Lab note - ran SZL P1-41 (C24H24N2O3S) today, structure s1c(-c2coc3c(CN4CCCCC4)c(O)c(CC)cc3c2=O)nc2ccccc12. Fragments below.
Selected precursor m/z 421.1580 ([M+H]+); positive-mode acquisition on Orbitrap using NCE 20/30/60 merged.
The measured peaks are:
big peaks (over 30%): m/z 86.0960 [C5H12N+], 336.0687 [C19H14NO3S+]
mid-size peaks (5 to 30%): m/z 160.0215, 177.0547, 421.1582 [C24H25N2O3S+]
small peaks (up to 5%): m/z 58.0649 [C3H8N+], 105.0697, 308.0740 [C18H14NO2S+]
